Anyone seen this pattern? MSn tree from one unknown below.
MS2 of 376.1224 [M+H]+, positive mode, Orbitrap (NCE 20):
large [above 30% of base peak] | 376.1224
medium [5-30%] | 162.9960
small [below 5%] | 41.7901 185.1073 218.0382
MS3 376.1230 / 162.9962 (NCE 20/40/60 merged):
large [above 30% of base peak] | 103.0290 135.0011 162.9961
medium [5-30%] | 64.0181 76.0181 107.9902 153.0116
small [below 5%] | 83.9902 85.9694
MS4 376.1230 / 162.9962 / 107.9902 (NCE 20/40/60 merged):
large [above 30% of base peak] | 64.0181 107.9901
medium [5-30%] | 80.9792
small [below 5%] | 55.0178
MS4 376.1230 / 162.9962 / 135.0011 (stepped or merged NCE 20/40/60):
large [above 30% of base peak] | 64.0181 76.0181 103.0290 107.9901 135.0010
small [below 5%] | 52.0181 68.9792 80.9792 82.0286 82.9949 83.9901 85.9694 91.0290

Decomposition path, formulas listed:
C20H18N5OS+, minus C13H15N3 gives C7H3N2OS+, minus C2HNO gives C5H2NS+
C20H18N5OS+, minus C13H15N3 gives C7H3N2OS+, minus CO gives C6H3N2S+
Proposed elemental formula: C20H17N5OS
Candidate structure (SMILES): O=C(c1ccc2nsnc2c1)N1CC(n2c(C3CC3)nc3ccccc32)C1
